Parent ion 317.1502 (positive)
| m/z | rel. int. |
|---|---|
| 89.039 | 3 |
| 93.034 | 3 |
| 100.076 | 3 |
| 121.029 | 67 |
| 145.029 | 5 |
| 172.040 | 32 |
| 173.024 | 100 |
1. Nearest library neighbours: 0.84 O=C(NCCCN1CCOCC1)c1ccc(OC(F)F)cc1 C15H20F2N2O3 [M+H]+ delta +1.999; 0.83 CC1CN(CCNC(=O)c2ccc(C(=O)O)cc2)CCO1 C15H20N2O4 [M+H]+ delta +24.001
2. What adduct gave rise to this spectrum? [M+H]+
3. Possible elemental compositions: C17H20N2O4 (+1.9 ppm), C18H16N6 (-2.3 ppm), C10H17FN8O3 (+6.8 ppm); 46 CHNOPSFCl formulas within 10 ppm
4. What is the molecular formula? C17H20N2O4
5. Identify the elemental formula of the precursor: C17H21N2O4+
6. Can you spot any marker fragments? 100.076 = methylene-morpholinium
7. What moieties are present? amide, tertiary amine, benzene ring, morpholine
8. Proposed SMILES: O=C(NCCCN1CCOCC1)c1coc2ccccc2c1=O
9. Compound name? N-[3-(morpholin-4-yl)propyl]-4-oxo-4H-chromene-3-carboxamide
10. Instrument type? Bruker timsTOF Pro 2
11. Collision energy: 60 eV
12. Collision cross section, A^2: 172.7
